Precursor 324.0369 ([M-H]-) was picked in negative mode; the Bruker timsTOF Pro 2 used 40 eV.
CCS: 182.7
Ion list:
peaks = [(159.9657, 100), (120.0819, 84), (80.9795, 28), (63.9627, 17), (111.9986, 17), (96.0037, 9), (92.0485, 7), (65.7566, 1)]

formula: C14H15NO4S2
groups: carboxylic acid; aniline nitrogen; sulfonamide; benzene ring; thiophene
name: 5-[ethyl(phenyl)sulfamoyl]-3-methylthiophene-2-carboxylic acid
smiles: c1ccccc1N(CC)S(=O)(=O)c1cc(C)c(C(=O)O)s1
